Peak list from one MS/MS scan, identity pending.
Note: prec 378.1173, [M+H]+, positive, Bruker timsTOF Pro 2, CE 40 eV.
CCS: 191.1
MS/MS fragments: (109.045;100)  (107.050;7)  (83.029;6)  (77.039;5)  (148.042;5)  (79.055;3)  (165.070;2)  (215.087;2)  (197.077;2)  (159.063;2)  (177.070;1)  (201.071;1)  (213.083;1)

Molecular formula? C19H20FNO4S. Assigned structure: O=C(COc1ccccc1)N(Cc1cccc(F)c1)C1CCS(=O)(=O)C1. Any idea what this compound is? N-(1,1-dioxo-1lambda6-thiolan-3-yl)-N-[(3-fluorophenyl)methyl]-2-phenoxyacetamide.
